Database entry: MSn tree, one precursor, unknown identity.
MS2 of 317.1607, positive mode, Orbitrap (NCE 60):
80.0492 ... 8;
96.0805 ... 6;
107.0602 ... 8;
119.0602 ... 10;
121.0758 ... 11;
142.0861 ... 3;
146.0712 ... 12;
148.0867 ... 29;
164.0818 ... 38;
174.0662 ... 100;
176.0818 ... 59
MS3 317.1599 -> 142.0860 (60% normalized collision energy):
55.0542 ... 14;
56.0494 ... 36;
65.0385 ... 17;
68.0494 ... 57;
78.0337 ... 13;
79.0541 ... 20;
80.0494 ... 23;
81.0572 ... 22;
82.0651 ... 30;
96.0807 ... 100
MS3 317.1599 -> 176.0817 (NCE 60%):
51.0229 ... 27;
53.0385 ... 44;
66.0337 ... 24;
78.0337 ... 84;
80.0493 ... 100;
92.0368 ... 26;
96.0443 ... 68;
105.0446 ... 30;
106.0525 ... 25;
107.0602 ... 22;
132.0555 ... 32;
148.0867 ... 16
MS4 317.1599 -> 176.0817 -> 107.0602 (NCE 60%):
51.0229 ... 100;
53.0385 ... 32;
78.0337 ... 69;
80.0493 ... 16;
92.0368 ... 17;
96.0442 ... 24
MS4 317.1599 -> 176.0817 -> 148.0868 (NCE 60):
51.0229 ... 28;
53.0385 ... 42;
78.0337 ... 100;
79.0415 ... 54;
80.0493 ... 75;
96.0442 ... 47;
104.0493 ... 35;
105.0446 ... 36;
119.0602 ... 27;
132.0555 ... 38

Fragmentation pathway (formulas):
C16H21N4O3+ -(C9H9N3O)-> C7H12NO2+
C16H21N4O3+ -(C7H11NO2)-> C9H10N3O+ -(CO)-> C8H10N3+
1. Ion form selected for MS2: [M+H]+
2. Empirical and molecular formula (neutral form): C16H20N4O3
3. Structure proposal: C1CC(CC(=O)O)CN(C(=O)c2cnc3c(c2)c(C)nn3C)C1
